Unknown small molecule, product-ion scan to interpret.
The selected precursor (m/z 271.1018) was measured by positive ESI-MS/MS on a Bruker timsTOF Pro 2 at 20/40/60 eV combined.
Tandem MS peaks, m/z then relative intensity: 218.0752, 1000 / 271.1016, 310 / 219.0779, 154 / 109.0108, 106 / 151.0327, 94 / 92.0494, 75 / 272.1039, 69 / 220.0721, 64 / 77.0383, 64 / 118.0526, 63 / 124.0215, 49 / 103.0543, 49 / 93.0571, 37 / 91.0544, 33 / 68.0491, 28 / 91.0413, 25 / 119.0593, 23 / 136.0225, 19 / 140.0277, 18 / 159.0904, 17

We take [M+H]+, so the intact neutral weighs 271.1018 - 1.0073 = 270.0945 Da.
For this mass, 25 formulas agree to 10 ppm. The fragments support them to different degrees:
C11H15FN4OS -2.0 ppm, 84%
C14H14N4S +2.2 ppm, 83%
C8H16F2N4O2S -6.2 ppm, 59%
Rather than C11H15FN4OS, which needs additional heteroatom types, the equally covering C14H14N4S is selected (+2.2 ppm, RDBE 10).
Interpreting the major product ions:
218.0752 C11H12N3S+, loss of C3H3N
151.0327 C7H7N2S+, loss of C7H8N2
77.0383 C6H5+, loss of C8H10N4S; phenyl
Cleavage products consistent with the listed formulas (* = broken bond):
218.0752 *Sc1nc(C2CC2)n(-c2ccccc2)n1
77.0383 *c1ccccc1
Our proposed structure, N#CCCSc1nc(C2CC2)n(-c2ccccc2)n1, matches the formula C14H14N4S.
